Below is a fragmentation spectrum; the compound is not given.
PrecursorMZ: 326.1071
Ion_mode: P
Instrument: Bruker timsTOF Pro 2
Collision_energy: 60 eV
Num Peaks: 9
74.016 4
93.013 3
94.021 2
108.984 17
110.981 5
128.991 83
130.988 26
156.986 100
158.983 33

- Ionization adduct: [M+H]+
- Anyone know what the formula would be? C15H17ClFN3O2
- Assigned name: N-[1-(3-tert-butyl-1,2,4-oxadiazol-5-yl)ethyl]-4-chloro-2-fluorobenzamide
- Resolved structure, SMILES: CC(NC(=O)c1ccc(Cl)cc1F)c1nc(C(C)(C)C)no1
